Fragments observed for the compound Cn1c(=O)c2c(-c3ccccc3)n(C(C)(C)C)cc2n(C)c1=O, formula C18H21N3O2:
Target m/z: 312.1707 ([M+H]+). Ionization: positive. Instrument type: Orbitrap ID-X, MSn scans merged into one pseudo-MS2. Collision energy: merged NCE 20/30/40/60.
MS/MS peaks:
256.1080 100 C14H14N3O2+
312.1705 35 C18H22N3O2+
171.0916 22
199.0865 18
143.0729 17
212.1183 10 C13H14N3+
144.0807 7
115.0541 6
